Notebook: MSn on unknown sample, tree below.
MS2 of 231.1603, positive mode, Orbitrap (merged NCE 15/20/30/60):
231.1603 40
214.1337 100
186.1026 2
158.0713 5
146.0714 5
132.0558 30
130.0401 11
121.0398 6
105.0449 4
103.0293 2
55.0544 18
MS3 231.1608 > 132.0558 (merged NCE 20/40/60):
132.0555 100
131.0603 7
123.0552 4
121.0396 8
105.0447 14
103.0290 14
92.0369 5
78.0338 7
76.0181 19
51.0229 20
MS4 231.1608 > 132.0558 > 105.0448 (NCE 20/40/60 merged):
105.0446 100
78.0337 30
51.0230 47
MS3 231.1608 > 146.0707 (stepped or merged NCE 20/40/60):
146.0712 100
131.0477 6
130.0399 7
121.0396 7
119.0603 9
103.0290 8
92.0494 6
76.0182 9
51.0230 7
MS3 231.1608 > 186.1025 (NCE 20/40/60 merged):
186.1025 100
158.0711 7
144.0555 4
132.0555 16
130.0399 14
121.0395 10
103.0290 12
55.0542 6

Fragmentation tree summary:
C13H19N4+ -(C6H13N)-> C7H6N3+ -(CHN)-> C6H5N2+
C13H19N4+ -(C5H11N)-> C8H8N3+
C13H19N4+ -(C2H7N)-> C11H12N3+
By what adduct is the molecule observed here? [M+H]+
So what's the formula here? C13H18N4
Structure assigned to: 5-[4-(2-aminoethyl)piperidin-1-yl]pyridine-2-carbonitrile
Canonical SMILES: N#Cc1ccc(N2CCC(CCN)CC2)cn1
